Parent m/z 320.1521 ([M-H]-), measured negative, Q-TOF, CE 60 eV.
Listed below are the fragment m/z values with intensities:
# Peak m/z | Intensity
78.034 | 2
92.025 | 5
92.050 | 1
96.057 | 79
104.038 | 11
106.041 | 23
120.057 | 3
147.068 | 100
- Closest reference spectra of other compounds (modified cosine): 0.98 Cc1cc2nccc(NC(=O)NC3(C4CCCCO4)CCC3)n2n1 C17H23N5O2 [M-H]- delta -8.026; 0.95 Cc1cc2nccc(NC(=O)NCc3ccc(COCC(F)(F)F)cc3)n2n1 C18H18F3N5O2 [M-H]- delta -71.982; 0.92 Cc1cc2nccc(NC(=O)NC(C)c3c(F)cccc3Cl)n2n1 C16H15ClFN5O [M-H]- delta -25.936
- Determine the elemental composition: C18H19N5O
- Report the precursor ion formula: C18H18N5O-
- Key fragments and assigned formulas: 147.068 C7H7N4-
- Report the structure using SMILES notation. Cc1cc2nccc(NC(=O)NCc3ccc4c(c3)CCC4)n2n1
